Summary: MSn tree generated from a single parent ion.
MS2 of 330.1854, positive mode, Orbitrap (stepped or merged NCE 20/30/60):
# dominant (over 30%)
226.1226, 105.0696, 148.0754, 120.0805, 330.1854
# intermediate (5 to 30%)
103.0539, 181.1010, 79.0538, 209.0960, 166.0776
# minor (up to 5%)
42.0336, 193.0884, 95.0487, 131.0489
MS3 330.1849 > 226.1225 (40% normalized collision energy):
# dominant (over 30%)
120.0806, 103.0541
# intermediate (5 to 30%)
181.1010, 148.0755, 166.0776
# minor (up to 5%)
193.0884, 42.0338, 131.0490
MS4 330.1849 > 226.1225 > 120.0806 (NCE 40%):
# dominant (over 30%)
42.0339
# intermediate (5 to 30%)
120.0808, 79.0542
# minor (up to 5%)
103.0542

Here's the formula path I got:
C23H24NO+ -(C8H8)-> C15H16NO+ -(C7H6O)-> C8H10N+
{"adduct": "[M+H]+", "formula": "C23H23NO", "smiles": "CC(NC(=O)C(C)(c1ccccc1)c1ccccc1)c1ccccc1"}
